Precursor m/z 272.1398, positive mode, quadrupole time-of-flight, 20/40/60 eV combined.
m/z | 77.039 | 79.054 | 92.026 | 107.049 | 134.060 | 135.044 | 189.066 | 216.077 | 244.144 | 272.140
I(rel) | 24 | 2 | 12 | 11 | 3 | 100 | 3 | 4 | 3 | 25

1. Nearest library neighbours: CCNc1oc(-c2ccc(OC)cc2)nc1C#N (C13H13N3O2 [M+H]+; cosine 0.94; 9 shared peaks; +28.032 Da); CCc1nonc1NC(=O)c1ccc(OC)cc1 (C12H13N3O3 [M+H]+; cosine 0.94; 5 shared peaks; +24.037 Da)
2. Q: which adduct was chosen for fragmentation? [M+H]+
3. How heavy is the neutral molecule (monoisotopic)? 271.1321
4. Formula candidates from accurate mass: C15H17N3O2 (+1.6 ppm), C13H22NO3P (-4.5 ppm), C10H18ClN7 (+4.8 ppm), C10H23FNO4P (-8.7 ppm); 19 CHNOPSFCl formulas within 10 ppm
5. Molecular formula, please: C15H17N3O2
6. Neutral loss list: C4H8 (butene) to 216.077
7. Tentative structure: COc1ccc(-c2nc(C#N)c(NCC(C)C)o2)cc1
